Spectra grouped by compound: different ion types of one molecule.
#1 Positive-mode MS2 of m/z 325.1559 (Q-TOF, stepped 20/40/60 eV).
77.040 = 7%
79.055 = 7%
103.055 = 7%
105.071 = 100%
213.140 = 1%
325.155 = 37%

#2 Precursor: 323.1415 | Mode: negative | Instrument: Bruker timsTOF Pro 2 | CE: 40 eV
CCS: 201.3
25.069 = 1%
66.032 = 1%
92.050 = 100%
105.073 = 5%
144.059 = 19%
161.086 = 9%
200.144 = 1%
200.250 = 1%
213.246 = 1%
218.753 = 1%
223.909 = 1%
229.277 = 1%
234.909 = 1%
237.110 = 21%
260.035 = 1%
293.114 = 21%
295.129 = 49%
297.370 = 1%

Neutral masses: 324.1486 from 325.1559 as [M+H]+, 324.1488 from 323.1415 as [M-H]-.
Suggest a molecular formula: C19H20N2O3. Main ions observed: from the [M-H]- precursor, 161.086 C10H11NO-; 144.059 C10H8O-; 105.073 C8H9-; 92.050 C6H6N-. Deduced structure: Cc1cccc(CN(Cc2ccccn2)C(=O)C2CC2C(=O)O)c1. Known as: rac-(1R,2R)-2-{[(3-methylphenyl)methyl][(pyridin-2-yl)methyl]carbamoyl}cyclopropane-1-carboxylic acid.
